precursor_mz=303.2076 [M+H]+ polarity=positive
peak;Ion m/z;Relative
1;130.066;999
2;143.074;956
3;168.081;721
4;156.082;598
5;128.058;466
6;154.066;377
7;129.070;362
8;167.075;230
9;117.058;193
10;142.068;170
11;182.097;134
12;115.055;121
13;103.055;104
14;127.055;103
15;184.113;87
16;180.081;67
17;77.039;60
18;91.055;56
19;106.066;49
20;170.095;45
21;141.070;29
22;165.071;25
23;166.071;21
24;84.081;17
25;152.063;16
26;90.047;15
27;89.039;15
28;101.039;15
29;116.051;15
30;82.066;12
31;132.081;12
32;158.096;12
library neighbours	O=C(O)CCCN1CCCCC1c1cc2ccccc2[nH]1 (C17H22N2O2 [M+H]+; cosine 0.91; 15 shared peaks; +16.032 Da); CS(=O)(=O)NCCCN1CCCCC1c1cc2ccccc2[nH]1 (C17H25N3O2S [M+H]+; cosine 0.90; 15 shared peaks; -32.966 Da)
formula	C18H26N2O2
rdbe	7
groups	alcohol; tertiary amine; benzene ring; indole; piperidine
smiles	CCOCC(O)CN1CCCCC1c1cc2ccccc2[nH]1
instrument	Bruker timsTOF Pro 2
collision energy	60 eV
ccs	170.2
